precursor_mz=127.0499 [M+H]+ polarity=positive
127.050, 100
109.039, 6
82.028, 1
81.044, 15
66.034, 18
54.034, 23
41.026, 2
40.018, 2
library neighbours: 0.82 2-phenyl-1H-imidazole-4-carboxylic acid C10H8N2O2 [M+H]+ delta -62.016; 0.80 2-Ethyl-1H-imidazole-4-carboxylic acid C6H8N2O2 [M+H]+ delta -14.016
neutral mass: 126.0429
formula: C5H6N2O2
fragments: 109.039 C5H5N2O+, 81.044 C4H5N2+, 66.034 C4H4N+
np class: Alkaloids > Histidine alkaloids
groups: carboxylic acid; imidazole
smiles: Cc1ncc(C(=O)O)[nH]1
name: 2-Methyl-1H-imidazole-4-carboxylic acid
reported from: Pelomonas puraquae
instrument: Orbitrap ID-X
collision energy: NCE 20/60 merged
